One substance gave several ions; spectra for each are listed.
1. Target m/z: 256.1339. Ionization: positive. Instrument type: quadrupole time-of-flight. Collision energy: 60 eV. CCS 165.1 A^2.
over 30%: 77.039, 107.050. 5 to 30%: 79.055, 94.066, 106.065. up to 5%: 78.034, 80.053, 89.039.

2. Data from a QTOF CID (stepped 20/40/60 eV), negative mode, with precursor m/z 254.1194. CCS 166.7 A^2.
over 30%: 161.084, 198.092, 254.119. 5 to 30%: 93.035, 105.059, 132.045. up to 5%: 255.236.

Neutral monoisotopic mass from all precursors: 255.1266 from 256.1339 as [M+H]+; 255.1267 from 254.1194 as [M-H]-.
- Which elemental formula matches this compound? C16H17NO2
- Note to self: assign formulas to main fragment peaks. from the [M+H]+ precursor, 107.050 C7H7O+, 106.065 C7H8N+, 94.066 C6H8N+, 79.055 C6H7+, 77.039 C6H5+
- Candidate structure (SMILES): CCC(=O)Nc1cccc(COc2ccccc2)c1
- Compound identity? N-[3-(phenoxymethyl)phenyl]propanamide
